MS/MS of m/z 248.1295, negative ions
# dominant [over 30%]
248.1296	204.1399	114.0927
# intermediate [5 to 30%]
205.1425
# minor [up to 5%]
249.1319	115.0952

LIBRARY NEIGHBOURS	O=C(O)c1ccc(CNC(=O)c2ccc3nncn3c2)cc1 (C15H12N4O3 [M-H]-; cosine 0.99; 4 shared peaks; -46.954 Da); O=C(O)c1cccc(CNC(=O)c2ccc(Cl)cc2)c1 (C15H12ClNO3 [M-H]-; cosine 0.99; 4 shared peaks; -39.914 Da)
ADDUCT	[M-H]-
NEUTRAL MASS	249.1365
FORMULA	C14H19NO3
SMILES	CC(C)C(C)C(=O)NCc1cccc(C(=O)O)c1
INSTRUMENT	Bruker timsTOF Pro 2
COLLISION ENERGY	20/40/60 eV combined
CCS	170.8
